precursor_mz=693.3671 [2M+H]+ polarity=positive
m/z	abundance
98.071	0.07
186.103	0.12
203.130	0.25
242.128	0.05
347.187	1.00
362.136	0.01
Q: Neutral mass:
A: 346.1794
Q: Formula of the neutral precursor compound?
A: C21H22N4O
Q: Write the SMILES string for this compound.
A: Cc1nnc(C(NC(=O)C2CC2c2ccccc2)c2ccccc2)n1C
Q: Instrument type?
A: Bruker timsTOF Pro 2
Q: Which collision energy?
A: 40 eV
Q: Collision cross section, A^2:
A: 257.1
